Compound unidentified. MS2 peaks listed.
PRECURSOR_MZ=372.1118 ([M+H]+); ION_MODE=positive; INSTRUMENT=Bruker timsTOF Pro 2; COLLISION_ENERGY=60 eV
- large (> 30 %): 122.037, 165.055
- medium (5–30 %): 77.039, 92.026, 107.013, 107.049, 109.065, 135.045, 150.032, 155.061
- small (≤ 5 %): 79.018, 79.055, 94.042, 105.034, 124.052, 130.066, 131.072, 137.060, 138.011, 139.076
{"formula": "C19H18ClN3O3", "smiles": "COc1ccc(C(=O)Nc2nn(-c3ccccc3Cl)cc2C)c(OC)c1", "name": "N-[1-(2-chlorophenyl)-4-methyl-1H-pyrazol-3-yl]-2,4-dimethoxybenzamide"}
